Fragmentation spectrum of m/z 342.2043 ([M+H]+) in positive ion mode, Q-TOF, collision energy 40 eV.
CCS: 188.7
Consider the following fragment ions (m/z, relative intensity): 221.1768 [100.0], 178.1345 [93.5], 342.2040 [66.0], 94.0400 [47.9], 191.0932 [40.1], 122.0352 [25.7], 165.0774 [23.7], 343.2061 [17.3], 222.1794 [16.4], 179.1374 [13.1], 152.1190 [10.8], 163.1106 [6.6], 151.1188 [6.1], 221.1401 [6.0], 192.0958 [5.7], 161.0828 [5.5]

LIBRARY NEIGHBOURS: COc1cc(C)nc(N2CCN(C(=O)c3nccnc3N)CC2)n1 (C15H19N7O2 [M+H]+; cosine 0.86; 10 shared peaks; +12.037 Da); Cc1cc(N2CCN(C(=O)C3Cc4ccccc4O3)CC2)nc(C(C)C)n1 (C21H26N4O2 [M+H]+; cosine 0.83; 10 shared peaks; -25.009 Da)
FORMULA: C17H23N7O
PRECURSOR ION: C17H24N7O+
SMILES: Cc1cc(N2CCN(C(=O)c3nccnc3N)CC2)nc(C(C)C)n1
NAME: 3-{4-[6-methyl-2-(propan-2-yl)pyrimidin-4-yl]piperazine-1-carbonyl}pyrazin-2-amine
